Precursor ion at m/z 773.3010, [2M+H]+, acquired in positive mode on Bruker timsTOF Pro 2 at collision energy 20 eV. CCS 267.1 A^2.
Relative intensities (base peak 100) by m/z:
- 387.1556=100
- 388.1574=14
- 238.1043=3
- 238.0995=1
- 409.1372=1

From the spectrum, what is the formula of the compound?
C18H24F2N2O3S
